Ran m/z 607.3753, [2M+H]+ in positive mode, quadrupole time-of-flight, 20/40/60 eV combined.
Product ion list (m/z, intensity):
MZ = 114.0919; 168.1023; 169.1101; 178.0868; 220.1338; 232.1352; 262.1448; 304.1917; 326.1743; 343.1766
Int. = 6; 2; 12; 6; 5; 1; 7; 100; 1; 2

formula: C18H25NO3
fragments: 304.1917 C18H26NO3+; 262.1448 C15H20NO3+; 169.1101 C9H15NO2+
groups: lactam; benzene ring
smiles: c1(OC2CCN(C3CCOCC3)C2=O)ccc(C(C)C)cc1
